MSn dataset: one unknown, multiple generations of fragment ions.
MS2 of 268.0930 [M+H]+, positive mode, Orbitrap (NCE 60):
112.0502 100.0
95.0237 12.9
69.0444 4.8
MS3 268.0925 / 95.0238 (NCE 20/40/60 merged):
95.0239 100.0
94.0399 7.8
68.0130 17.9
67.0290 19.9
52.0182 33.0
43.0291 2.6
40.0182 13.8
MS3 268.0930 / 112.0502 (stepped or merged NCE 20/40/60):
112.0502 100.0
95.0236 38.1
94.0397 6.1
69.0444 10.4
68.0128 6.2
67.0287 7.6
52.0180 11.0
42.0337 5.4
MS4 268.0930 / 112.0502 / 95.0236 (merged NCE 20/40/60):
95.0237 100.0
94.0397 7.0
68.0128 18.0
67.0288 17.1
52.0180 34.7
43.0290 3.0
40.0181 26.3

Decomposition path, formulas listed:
C11H14N3O5+, minus C7H11NO4 gives C4H3N2O+
C11H14N3O5+, minus C7H8O4 gives C4H6N3O+, minus H3N gives C4H3N2O+
formula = C11H13N3O5
class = Pyrimidine nucleosides
smiles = C#CC1(O)C(CO)OC(n2ccc(N)nc2=O)C1O
name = ethynylcytidine
